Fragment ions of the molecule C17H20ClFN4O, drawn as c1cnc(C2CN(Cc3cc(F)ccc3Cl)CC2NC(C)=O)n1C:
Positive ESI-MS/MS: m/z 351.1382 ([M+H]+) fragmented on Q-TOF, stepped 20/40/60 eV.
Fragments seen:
"m/e","RA"
"109.0766","4"
"121.0767","58"
"124.0877","3"
"135.0923","4"
"143.0064","29"
"180.1137","6"
"292.1017","6"
"351.1389","100"
